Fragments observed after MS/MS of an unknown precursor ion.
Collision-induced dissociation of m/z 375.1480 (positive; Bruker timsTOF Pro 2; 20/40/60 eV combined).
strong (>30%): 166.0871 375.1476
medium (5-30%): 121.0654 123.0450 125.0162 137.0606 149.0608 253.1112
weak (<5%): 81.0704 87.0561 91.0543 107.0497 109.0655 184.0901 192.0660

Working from [M+H]+: M = 375.1480 - 1.0073 = 374.1407 Da.
Accurate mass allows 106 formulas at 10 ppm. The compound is C20H23ClN2O3 (+2.7 ppm, 10 rings plus double bonds).
Product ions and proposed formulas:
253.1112 C13H18ClN2O+, loss of C7H6O2
166.0871 C9H12NO2+, loss of C11H12ClNO
149.0608 C9H9O2+, loss of C11H15ClN2O
137.0606 C8H9O2+, loss of C12H15ClN2O
125.0162 C7H6Cl+, loss of C13H18N2O3; chlorobenzyl
123.0450 C7H7O2+, loss of C13H17ClN2O
121.0654 C8H9O+, loss of C12H15ClN2O2
Substructure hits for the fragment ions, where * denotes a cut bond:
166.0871 *N1CCOc2cc(O)ccc2C1
149.0608 *CCOc1cc(O)ccc1C*
Note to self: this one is CC(C)(CNC(=O)N1CCOc2cc(O)ccc2C1)c1cccc(Cl)c1, C20H23ClN2O3.
